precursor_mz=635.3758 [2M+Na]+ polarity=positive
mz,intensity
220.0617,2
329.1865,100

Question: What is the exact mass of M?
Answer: 306.1943
Question: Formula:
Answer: C17H26N2O3
Question: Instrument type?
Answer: Bruker timsTOF Pro 2
Question: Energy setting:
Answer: 20 eV
Question: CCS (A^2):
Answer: 236.1
